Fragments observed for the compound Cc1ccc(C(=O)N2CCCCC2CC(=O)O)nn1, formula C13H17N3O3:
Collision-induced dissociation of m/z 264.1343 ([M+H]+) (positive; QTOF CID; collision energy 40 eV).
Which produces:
  65.0391   9 <C5H5+>
  79.0547   10 <C6H7+>
  81.0703   18 <C6H9+>
  84.0814   7 <C5H10N+>
  93.0452   32 <C5H5N2+>
  95.0609   11 <C5H7N2+>
  109.0653   2 <C7H9O+>
  110.0607   17 <C6H8NO+>
  120.0560   5 <C6H6N3+>
  121.0400   99 <C6H5N2O+>
  128.0708   5 <C6H10NO2+>
  138.0664   4 <C6H8N3O+>
  139.0507   5
  150.0666   11 <C7H8N3O+>
  176.1186   7 <C10H14N3+>
  204.1136   100 <C11H14N3O+>
Ion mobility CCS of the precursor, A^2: 157.4
